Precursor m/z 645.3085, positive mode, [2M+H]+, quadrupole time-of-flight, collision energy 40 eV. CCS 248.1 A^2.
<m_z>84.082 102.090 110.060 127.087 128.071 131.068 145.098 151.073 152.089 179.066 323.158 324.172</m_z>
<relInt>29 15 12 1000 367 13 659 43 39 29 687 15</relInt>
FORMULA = C14H21F3N2O3
FRAGMENTS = 323.158 C14H22F3N2O3+; 151.073 C7H10F3+; 145.098 C6H13N2O2+; 128.071 C6H10NO2+; 127.087 C6H11N2O+
SMILES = NC(=O)N1CCCC1COC(=O)C1CCCC(C(F)(F)F)C1
NAME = (1-carbamoylpyrrolidin-2-yl)methyl 3-(trifluoromethyl)cyclohexane-1-carboxylate
